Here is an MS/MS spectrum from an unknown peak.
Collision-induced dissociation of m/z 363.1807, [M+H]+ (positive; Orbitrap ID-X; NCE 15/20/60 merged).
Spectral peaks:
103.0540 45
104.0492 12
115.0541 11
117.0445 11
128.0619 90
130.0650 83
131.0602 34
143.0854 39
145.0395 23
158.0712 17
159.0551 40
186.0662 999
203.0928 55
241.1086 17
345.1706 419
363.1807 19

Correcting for [M+H]+, the parent compound comes out at 363.1807 - 1.0073 = 362.1734 Da.
A 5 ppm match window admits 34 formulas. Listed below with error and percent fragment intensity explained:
C21H22N4O2 -2.4 ppm, 100%
C12H24FN8O2P -2.7 ppm, 96%
C13H24ClFN8O -3.1 ppm, 86%
C14H27F4N2O2P -3.3 ppm, 80%
C15H27ClF4N2O -3.8 ppm, 80%
Looks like C21H22N4O2 is the answer: fragments fit, -2.4 ppm, RDBE 13.
How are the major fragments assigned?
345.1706 C21H21N4O+, loss of water (H2O)
203.0928 C10H11N4O+, loss of C11H12O
186.0662 C10H8N3O+, loss of C11H15NO
159.0551 C9H7N2O+, loss of C12H16N2O
143.0854 C11H11+, loss of C10H12N4O2
130.0650 C9H8N+, loss of C12H15N3O2
128.0619 C10H8+, loss of C11H15N4O2
103.0540 C8H7+, loss of C13H16N4O2
Structure: Cn1cc(C(=O)NCC2(C(O)c3ccccc3)CC2)c(-c2cccnc2)n1 (C21H22N4O2).
